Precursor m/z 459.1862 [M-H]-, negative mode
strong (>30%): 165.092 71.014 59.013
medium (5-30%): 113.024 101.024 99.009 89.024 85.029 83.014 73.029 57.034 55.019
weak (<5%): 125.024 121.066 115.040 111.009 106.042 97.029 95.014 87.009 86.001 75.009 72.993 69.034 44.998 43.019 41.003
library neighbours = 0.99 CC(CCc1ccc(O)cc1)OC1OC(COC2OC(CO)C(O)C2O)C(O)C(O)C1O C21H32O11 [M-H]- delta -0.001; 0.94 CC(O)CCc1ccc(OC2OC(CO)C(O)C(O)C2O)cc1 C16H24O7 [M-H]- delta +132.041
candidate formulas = C22H33FO7S (+0.8 ppm), C13H27F3N10O3S (-1.2 ppm), C21H32O11 (-2.1 ppm), C14H28F3N8O4P (+2.5 ppm); 105 CHNOPSFCl formulas within 5 ppm
formula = C21H32O11
precursor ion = C21H31O11-
class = Fatty Acyls / Fatty acyl glycosides
np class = Shikimates and Phenylpropanoids > Phenylethanoids (C6-C2) > Phenylethanoids
smiles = CC(CCc1ccc(O)cc1)OC1OC(COC2OCC(O)(CO)C2O)C(O)C(O)C1O
instrument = Orbitrap ID-X
collision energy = NCE 60%
